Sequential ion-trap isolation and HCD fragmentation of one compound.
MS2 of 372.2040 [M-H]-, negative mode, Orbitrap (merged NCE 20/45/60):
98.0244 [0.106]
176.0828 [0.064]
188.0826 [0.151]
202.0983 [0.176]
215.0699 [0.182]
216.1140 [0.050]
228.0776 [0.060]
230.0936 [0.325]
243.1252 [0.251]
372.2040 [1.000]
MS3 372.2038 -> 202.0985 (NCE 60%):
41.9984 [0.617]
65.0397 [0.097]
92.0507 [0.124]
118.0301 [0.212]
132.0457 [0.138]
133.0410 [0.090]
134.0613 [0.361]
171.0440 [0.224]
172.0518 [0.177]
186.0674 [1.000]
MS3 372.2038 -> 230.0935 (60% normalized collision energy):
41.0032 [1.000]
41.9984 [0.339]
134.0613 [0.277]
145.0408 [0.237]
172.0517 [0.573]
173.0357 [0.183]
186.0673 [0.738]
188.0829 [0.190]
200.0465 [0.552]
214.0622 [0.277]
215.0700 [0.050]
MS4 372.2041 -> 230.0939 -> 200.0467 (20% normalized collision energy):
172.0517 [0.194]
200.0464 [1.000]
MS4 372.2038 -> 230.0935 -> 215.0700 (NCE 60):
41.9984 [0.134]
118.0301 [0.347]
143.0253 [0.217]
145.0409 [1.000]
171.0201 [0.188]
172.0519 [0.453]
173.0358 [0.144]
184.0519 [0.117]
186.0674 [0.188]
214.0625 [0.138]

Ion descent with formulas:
C19H26N5O3- -(C8H14N2O2)-> C11H12N3O-
C19H26N5O3- -(C7H14N2O)-> C12H12N3O2- -(C2H6)-> C10H6N3O2-
C19H26N5O3- -(C7H14N2O)-> C12H12N3O2- -(CH3)-> C11H9N3O2-
FORMULA	C19H27N5O3
SMILES	Cc1nn(C)c2[nH]c(=O)c(CCC(=O)NCC(=O)N3CCCCC3)c(C)c12
